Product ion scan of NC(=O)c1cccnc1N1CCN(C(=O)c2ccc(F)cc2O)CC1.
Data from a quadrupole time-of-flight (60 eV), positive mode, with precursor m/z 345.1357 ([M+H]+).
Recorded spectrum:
productMz = { 83.0296, 107.0607, 111.0244, 135.0556, 139.0194, 145.0763, 147.0556, 161.0711 };
rel = { 37, 15, 28, 52, 100, 13, 43, 30 };
label = ["C5H4F+", "C6H7N2+", "C6H4FO+", "C7H7N2O+", "C7H4FO2+", "C9H9N2+", "C8H7N2O+", "C9H9N2O+"]
Ion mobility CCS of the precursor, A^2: 181.9
